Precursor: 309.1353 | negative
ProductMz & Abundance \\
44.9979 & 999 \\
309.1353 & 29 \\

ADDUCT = [M+HCOO]-
FORMULA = C15H20O4
FRAGMENTS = 44.9979 CHO2-
NP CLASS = Terpenoids / Sesquiterpenoids
NAME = Graniline
SMILES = C=C1C(=O)OC2CC3(C)C(O)CC(O)C(=C)C3CC12
REPORTED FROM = Inula grandis, Inula caspica
INSTRUMENT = Orbitrap ID-X
COLLISION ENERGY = NCE 15
